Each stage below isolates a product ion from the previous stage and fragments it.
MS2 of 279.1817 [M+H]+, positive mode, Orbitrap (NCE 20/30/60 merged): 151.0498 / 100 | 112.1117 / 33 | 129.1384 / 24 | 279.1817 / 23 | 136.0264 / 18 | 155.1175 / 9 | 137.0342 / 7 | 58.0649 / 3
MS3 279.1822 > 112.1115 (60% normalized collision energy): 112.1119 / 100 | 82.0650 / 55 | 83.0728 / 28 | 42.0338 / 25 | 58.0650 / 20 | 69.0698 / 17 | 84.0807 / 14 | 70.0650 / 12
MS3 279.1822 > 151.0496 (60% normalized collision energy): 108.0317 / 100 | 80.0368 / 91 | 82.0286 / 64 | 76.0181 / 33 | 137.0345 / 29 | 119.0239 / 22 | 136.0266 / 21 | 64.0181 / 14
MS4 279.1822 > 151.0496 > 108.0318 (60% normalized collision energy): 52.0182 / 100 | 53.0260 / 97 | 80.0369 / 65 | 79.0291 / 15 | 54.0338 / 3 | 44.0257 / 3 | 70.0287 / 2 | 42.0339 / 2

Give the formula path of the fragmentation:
C14H23N4O2+ -(C7H9N3O2)-> C7H14N+
C14H23N4O2+ -(C7H16N2)-> C7H7N2O2+ -(C2H3O)-> C5H4N2O+
Formula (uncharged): C14H22N4O2. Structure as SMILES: COc1ccc(NC(=O)NCC2CCN(C)CC2)cn1.
